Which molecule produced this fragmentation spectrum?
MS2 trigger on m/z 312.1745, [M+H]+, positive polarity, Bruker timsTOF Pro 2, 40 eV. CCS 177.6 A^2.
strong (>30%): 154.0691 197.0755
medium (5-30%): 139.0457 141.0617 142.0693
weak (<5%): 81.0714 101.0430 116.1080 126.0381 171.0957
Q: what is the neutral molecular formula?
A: C15H25N3O2S
Q: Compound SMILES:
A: CCc1nc(CCNC(=O)NCC2CCC(O)C2)sc1C
